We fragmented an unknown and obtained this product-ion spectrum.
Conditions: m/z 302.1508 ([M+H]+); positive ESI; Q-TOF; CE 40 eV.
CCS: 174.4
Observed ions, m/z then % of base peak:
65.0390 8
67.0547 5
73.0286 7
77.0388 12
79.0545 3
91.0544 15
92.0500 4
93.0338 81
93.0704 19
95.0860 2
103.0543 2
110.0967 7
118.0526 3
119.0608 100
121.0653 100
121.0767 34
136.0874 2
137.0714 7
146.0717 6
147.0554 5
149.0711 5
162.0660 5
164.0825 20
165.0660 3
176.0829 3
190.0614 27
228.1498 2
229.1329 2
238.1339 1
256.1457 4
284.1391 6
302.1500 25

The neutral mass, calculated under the [M+H]+ assumption, is 302.1508 - 1.0073 = 301.1435 Da.
The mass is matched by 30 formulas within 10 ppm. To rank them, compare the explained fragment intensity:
C16H19N3O3 +2.9 ppm, 100%
C9H19N9OS +0.7 ppm, 97%
C10H20N7O2P +6.4 ppm, 94%
C11H20ClN7O +5.8 ppm, 93%
C9H16FN9O2 +8.1 ppm, 93%
Only C16H19N3O3 explains m/z 256.1457, assigning it to C15H18N3O+; C9H19N9OS does not.
Top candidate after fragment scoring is C16H19N3O3 at +2.9 ppm with RDBE 9.
Can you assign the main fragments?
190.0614 C9H8N3O2+, loss of C7H12O
164.0825 C8H10N3O+, loss of C8H10O2
121.0767 C7H9N2+, loss of C9H11NO3
121.0653 C8H9O+, loss of C8H11N3O2
119.0608 C7H7N2+, loss of C9H13NO3
93.0704 C7H9+, loss of C9H11N3O3
93.0338 C6H5O+, loss of C10H15N3O2
91.0544 C7H7+, loss of C9H13N3O3
77.0388 C6H5+, loss of C10H15N3O3
Parts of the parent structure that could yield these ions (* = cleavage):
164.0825 *NC(=O)c1ccnc(C2CC2)n1
121.0767 *c1ccnc(C2CC2)n1
121.0653 *C(=O)C1C2CCC(C2)C1*
119.0608 *c1ccnc(C2CC2)n1
Candidate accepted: O=C(NC1C2CCC(C2)C1C(=O)O)c1ccnc(C2CC2)n1, C16H19N3O3.
